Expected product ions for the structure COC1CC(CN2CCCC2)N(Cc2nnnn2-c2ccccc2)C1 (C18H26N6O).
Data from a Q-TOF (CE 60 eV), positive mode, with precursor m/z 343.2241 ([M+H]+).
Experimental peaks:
[67.0423, 0.051] "C4H5N+",[68.0502, 0.060] "C4H6N+",[70.0655, 0.040] "C4H8N+",[77.0393, 0.192] "C6H5+",[80.0503, 0.106] "C5H6N+",[81.0578, 0.129] "C5H7N+",[82.0658, 1.000] "C5H8N+",[84.0814, 0.919] "C5H10N+",[85.0654, 0.083] "C5H9O+",[86.0612, 0.050] "C4H8NO+",[94.0655, 0.244] "C6H8N+",[96.0810, 0.525] "C6H10N+",[98.0604, 0.050] "C5H8NO+",[98.0967, 0.459] "C6H12N+",[100.0763, 0.075] "C5H10NO+",[104.0497, 0.138],[114.0917, 0.240] "C6H12NO+",[128.1074, 0.636] "C7H14NO+",[131.0606, 0.455],[170.0717, 0.062]
